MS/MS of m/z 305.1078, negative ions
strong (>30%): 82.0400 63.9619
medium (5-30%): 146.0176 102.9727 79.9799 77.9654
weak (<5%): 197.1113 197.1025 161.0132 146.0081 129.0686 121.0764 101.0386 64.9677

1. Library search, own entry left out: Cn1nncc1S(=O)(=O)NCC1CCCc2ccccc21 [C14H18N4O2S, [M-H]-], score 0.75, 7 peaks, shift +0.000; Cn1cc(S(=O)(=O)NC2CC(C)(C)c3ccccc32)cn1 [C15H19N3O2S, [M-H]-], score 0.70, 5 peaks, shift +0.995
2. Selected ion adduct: [M-H]-
3. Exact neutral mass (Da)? 306.1150
4. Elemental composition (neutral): C14H18N4O2S
5. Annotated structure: Cn1nncc1S(=O)(=O)NC1C(c2ccccc2)C1(C)C
6. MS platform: Bruker timsTOF Pro 2
7. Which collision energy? 60 eV
8. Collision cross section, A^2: 180.5
